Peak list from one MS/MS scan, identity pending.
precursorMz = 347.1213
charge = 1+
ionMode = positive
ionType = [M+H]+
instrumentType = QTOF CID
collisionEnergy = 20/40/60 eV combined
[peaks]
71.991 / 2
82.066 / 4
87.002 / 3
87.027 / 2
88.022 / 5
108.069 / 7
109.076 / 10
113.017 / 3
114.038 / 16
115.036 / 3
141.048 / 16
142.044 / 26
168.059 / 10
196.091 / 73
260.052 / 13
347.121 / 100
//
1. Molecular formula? C13H22N4O3S2
2. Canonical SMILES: s1nc(CC)nc1N1CCCC(S(=O)(=O)N2CCOCC2)C1
3. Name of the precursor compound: 4-{[1-(3-ethyl-1,2,4-thiadiazol-5-yl)piperidin-3-yl]sulfonyl}morpholine
